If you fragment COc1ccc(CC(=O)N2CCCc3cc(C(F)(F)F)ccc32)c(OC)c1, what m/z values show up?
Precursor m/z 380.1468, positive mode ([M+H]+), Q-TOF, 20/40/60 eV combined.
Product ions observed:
77.039/4 (C6H5+);
91.055/11 (C7H7+);
121.065/36 (C8H9O+);
151.076/100;
174.053/7 (C8H7F3N+);
202.084/5 (C10H11F3N+);
380.148/30 (C20H21F3NO3+)
CCS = 187.7
